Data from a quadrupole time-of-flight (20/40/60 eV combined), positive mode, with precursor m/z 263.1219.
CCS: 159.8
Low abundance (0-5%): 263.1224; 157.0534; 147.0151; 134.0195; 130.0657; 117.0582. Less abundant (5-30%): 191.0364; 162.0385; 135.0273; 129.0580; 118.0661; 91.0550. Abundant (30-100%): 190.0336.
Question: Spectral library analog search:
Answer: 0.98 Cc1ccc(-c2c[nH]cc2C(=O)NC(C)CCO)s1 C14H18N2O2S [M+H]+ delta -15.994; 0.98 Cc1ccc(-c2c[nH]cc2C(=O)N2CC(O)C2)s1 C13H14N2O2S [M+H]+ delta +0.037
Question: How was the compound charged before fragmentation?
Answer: [M+H]+
Question: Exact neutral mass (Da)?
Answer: 262.1140
Question: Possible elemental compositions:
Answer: C11H19FN2O2S (-1.9 ppm), C14H18N2OS (+2.4 ppm), C19H15F (-4.4 ppm), C9H18F4N2S (+7.4 ppm); 20 CHNOPSFCl formulas within 10 ppm
Question: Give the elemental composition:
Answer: C14H18N2OS
Question: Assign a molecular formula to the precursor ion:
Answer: C14H19N2OS+
Question: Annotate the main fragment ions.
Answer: 190.0336 C10H8NOS+; 162.0385 C9H8NS+; 147.0151 C8H5NS+
Question: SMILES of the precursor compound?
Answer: Cc1ccc(-c2c[nH]cc2C(=O)N(C)C(C)C)s1
